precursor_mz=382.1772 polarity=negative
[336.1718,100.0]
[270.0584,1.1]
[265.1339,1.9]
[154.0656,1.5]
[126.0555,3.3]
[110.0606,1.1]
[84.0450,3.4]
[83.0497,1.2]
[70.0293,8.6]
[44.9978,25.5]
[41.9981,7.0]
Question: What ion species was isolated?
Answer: [M+HCOO]-
Question: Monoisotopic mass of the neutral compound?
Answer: 337.1790
Question: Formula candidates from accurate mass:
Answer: C20H23N3O2 (-0.1 ppm), C12H25ClFN7O (-0.9 ppm), C10H21F2N9O2 (+1.1 ppm), C12H27N5O4S (+1.8 ppm), C13H23N9S (-2.1 ppm); 15 CHNOPSFCl formulas within 5 ppm
Question: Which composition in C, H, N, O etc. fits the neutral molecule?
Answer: C20H23N3O2
Question: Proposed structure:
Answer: CC(NC(=O)C1(C)CCC(=O)NC1)c1ccc(-c2cccnc2)cc1
Question: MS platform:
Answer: Orbitrap ID-X
Question: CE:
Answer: stepped or merged NCE 15/20/60
